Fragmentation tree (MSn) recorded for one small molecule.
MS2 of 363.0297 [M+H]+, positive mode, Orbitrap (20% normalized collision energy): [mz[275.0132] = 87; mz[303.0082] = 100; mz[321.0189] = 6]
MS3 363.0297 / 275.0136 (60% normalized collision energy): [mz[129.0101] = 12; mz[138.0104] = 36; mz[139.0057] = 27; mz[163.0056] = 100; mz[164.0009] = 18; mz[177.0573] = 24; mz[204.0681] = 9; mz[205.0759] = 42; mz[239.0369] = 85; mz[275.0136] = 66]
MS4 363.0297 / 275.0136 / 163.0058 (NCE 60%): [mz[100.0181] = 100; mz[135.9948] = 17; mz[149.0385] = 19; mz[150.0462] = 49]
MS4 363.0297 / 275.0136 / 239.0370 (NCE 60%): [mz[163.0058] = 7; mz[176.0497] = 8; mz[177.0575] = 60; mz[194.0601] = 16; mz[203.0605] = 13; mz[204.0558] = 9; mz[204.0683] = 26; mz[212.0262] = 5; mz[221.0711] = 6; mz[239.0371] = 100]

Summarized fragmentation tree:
C17H13Cl2N2O3+, minus C3H4O3 gives C14H9Cl2N2+, minus C6H5Cl gives C8H4ClN2+
C17H13Cl2N2O3+, minus C3H4O3 gives C14H9Cl2N2+, minus ClH gives C14H8ClN2+
Give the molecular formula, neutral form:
C17H12Cl2N2O3
Canonical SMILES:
CC(=O)OC1N=C(c2ccccc2Cl)c2cc(Cl)ccc2NC1=O
Library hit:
Lorazepam acetate
